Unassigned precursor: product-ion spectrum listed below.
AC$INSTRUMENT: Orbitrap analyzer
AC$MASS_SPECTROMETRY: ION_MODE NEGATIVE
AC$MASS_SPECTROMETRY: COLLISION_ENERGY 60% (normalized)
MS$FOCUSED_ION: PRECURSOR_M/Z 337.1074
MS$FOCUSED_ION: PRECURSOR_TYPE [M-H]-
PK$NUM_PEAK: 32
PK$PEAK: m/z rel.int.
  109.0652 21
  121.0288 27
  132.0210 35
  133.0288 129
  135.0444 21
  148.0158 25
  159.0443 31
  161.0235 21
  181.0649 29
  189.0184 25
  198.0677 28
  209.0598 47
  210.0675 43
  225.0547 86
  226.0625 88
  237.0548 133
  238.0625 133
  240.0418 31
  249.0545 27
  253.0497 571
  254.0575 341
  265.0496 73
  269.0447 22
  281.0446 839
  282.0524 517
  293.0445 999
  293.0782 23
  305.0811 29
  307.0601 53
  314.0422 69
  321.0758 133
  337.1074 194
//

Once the [M-H]- adduct is accounted for, M = 337.1074 + 1.0073 = 338.1147 Da.
40 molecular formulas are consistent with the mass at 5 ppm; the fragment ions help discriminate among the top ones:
C12H22N2O7S -0.3 ppm, 92%
C18H20F2O2S -1.6 ppm, 98%
C12H19F5O5 -1.7 ppm, 87%
C20H18O5 -2.2 ppm, 98%
C13H18N6O3S -4.2 ppm, 97%
Rather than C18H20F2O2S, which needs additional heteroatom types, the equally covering C20H18O5 is selected (-2.2 ppm, RDBE 12).
Subformula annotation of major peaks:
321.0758 C19H13O5-, loss of CH4
282.0524 C16H10O5-, loss of C4H7
281.0446 C16H9O5-, loss of butene (C4H8)
254.0575 C15H10O4-, loss of C5H7O
253.0497 C15H9O4-, loss of C5H8O
Likely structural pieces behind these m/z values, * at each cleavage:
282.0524 *Cc1c(O)cc2occ(-c3ccc(O)cc3)c(=O)c2c1O
281.0446 *Cc1c(O)cc2occ(-c3ccc(O)cc3)c(=O)c2c1O
Compound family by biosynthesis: Shikimates and Phenylpropanoids; Isoflavonoids
Reported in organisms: Lupinus albus, Erythrina suberosa, Erythrina variegata, Maclura cochinchinensis and 23 more
Hit: Wighteone, C20H18O5, CC(C)=CCc1c(O)cc2occ(-c3ccc(O)cc3)c(=O)c2c1O
